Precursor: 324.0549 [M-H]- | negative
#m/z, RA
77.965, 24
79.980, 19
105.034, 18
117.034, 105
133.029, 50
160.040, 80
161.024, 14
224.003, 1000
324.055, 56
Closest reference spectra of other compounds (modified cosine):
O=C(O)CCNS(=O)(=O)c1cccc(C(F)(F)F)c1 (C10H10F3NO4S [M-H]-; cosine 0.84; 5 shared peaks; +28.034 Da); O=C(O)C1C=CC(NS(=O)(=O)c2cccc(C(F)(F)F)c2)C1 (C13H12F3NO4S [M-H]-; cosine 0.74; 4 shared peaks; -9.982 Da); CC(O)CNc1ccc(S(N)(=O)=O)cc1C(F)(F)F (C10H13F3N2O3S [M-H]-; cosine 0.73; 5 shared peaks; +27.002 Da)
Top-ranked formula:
C14H15NO6S
Exercise: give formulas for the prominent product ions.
224.003 C9H6NO4S-, 117.034 C8H5O-
Structure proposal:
CC(C)(CC(=O)O)NS(=O)(=O)c1ccc2oc(=O)ccc2c1
MS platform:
Bruker timsTOF Pro 2
Which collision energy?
20/40/60 eV combined
CCS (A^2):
169.6
